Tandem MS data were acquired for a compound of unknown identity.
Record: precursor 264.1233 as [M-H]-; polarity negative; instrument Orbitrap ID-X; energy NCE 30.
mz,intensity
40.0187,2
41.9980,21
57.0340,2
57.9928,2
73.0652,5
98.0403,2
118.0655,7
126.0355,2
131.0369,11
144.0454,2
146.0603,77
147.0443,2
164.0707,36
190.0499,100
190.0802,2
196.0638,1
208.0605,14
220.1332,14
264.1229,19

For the [M-H]- case the neutral comes to 264.1233 + 1.0073 = 265.1306 Da.
Formula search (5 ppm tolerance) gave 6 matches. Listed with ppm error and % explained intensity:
C8H20N5O3P +0.8 ppm, 82%
C12H21F2NOS -2.3 ppm, 49%
C7H16FN7O3 +2.7 ppm, 89%
C14H19NO4 -3.1 ppm, 97%
Note: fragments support C14H19NO4 best. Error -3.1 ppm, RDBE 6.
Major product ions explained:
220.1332 C13H18NO2-, loss of carbon dioxide (CO2)
208.0605 C10H10NO4-, loss of butene (C4H8)
190.0499 C10H8NO3-, loss of C4H10O
164.0707 C9H10NO2-, loss of C5H8O2 (Boc group as isobutene + CO2)
146.0603 C9H8NO-, loss of C5H10O3
131.0369 C8H5NO-, loss of C6H13O3
41.9980 CNO-, loss of C13H18O3; cyanate
Each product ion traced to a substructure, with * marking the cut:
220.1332 *c1cccc(C(C)NC(=O)OC(C)(C)C)c1
208.0605 *OC(=O)NC(C)c1cccc(C(=O)O)c1
190.0499 *C(=O)NC(C)c1cccc(C(=O)O)c1
164.0707 *NC(C)c1cccc(C(=O)O)c1
Annotated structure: (S)-3-(1-TERT-BUTOXYCARBONYLAMINO-ETHYL)-BENZOIC ACID (C14H19NO4), CC(NC(=O)OC(C)(C)C)c1cccc(C(=O)O)c1
